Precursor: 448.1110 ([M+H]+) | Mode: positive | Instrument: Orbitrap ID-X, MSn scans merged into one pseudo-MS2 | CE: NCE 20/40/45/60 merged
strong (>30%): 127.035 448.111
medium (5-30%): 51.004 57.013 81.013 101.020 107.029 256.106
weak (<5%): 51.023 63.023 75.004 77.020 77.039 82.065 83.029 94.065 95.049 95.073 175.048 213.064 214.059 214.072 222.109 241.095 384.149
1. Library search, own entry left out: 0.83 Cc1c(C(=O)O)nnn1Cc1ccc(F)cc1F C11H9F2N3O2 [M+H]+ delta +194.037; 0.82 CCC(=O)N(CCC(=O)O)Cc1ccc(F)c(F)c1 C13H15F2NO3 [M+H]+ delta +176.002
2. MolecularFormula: C19H18F5N3O2S
3. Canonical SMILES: O=S(=O)(Cc1cc(F)ccc1F)N1CCC2CN(c3ccc(C(F)(F)F)cn3)CC21
